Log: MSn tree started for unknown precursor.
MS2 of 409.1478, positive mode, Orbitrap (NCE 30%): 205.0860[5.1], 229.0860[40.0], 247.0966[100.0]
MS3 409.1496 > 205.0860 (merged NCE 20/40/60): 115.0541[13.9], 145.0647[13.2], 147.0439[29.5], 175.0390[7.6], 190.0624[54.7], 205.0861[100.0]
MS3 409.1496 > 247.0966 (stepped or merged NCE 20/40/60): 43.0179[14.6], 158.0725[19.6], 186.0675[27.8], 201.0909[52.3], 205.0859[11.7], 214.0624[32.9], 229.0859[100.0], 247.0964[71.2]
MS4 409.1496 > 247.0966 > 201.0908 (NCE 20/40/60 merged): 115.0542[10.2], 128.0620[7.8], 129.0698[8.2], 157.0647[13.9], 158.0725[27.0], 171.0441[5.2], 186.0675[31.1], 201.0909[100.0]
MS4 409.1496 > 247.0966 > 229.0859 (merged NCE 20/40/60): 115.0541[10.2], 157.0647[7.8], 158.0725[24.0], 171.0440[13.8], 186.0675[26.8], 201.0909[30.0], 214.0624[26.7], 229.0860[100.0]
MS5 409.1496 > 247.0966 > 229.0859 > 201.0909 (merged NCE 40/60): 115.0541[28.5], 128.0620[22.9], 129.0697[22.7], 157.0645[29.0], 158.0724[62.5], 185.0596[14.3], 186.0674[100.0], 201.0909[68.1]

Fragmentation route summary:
C20H25O9+ -(C8H12O6)-> C12H13O3+
C20H25O9+ -(C6H10O5)-> C14H15O4+ -(CH2O2)-> C13H13O2+
C20H25O9+ -(C6H10O5)-> C14H15O4+ -(H2O)-> C14H13O3+ -(CO)-> C13H13O2+
adduct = [M+H]+
formula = C20H24O9
name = Tinnevellin glucoside
smiles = COc1cc(OC2OC(CO)C(O)C(O)C2O)cc2cc(C)c(C(C)=O)c(O)c12
reported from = Senna alexandrina
